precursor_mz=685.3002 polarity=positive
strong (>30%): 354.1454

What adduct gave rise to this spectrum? [2M+Na]+. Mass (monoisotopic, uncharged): 331.1557. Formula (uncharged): C15H18FN7O. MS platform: Bruker timsTOF Pro 2. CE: 20 eV. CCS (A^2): 250.3.
